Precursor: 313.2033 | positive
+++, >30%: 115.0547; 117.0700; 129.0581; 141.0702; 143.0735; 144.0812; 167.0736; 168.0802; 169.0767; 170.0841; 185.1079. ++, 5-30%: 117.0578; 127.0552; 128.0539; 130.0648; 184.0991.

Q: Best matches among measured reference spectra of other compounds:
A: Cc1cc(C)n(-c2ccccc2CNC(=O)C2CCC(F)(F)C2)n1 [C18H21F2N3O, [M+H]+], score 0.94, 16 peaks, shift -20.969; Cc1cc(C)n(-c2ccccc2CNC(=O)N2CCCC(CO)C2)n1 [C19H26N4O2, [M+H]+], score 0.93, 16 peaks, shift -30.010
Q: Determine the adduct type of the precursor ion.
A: [M+H]+
Q: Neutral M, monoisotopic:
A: 312.1950
Q: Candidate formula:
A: C18H24N4O
Q: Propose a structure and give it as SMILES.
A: Cc1cc(C)n(-c2ccccc2CNC(=O)N(C)C2CCC2)n1
Q: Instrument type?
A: Bruker timsTOF Pro 2
Q: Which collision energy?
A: 60 eV
Q: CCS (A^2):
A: 175.7
